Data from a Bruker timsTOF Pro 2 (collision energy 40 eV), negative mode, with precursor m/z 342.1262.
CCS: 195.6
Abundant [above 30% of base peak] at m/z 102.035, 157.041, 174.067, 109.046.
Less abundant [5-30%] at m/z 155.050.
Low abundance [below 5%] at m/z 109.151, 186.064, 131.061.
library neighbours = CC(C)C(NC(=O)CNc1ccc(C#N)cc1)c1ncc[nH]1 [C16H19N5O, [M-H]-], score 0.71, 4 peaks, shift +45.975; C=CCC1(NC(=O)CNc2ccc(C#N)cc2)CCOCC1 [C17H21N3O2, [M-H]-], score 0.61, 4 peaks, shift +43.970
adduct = [M+HCOO]-
neutral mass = 297.1277
formula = C17H16FN3O
fragments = 174.067 C9H8N3O-; 157.041 C9H5N2O-; 102.035 C7H4N-
smiles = N#Cc1ccc(CNC(=O)NCCc2cccc(F)c2)cc1
name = 1-[(4-cyanophenyl)methyl]-3-[2-(3-fluorophenyl)ethyl]urea
